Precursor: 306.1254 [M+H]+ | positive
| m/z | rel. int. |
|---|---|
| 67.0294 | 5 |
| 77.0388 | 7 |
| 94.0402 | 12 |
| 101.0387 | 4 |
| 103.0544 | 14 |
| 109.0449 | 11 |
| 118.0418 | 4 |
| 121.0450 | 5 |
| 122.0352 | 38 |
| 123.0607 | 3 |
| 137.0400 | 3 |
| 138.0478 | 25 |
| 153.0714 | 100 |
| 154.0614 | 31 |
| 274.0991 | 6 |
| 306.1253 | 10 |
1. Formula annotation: C15H16FN3O3
2. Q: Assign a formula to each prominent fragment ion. 154.0614 C6H8N3O2+; 153.0714 C9H10FO+; 122.0352 C5H4N3O+; 103.0544 C8H7+; 94.0402 C4H4N3+
3. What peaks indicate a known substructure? 109.0449 = fluorobenzyl; 77.0388 = phenyl
4. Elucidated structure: COC(=O)c1ccc(NC(C)c2ccc(OC)c(F)c2)nn1
5. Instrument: Bruker timsTOF Pro 2
6. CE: stepped 20/40/60 eV
7. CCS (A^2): 173.6
